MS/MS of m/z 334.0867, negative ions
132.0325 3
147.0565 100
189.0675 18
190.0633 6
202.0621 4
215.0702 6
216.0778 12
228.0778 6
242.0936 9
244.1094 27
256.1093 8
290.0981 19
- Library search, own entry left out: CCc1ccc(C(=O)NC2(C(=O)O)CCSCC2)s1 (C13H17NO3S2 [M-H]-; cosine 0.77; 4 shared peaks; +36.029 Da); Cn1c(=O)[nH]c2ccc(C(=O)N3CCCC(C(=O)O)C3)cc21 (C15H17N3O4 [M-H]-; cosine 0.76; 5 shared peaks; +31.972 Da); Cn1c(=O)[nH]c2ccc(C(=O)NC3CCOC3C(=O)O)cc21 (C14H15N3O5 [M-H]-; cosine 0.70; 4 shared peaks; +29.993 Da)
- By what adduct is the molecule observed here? [M-H]-
- Formula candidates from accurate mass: C15H17N3O4S (0.0 ppm), C13H19F2N3OS2 (+0.6 ppm), C21H12F3N (+5.3 ppm), C12H19Cl2N5O2 (+7.2 ppm); 76 CHNOPSFCl formulas within 10 ppm
- Formula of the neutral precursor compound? C15H17N3O4S
- Present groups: carboxylic acid; amide; thioether; benzene ring; imidazole
- Suggested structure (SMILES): C1CC(NC(=O)c2ccc3[nH]c(=O)n(C)c3c2)(C(=O)O)CCS1
- Which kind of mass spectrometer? Bruker timsTOF Pro 2
- CE: 40 eV
- CCS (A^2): 183.3
